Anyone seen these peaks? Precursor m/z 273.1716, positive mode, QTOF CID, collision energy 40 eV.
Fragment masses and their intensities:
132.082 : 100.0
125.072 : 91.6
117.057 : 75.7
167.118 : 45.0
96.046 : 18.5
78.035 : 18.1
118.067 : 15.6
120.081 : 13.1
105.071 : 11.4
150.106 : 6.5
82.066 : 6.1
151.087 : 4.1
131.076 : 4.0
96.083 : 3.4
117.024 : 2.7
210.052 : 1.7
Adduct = [M+H-H2O]+
Fragments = 167.118 C9H15N2O+; 132.082 C9H10N+; 125.072 C6H9N2O+; 117.057 C8H7N+; 96.046 C5H6NO+
Formula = C15H22N4O2
Groups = secondary amine; pyrazole
Smiles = O1CCCC(CNCc2conc2C)C1c1ccnn1C
